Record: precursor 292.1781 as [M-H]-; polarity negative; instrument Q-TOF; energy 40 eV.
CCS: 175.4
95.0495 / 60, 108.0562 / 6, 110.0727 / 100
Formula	C14H23N5O2
Fragments	110.0727 C5H8N3-; 108.0562 C5H6N3-; 95.0495 C6H7O-
Rdbe	6
Smiles	Cc1cc(NC(=O)NCCN2CCCCCC2=O)n(C)n1
Name	3-(1,3-dimethyl-1H-pyrazol-5-yl)-1-[2-(2-oxoazepan-1-yl)ethyl]urea
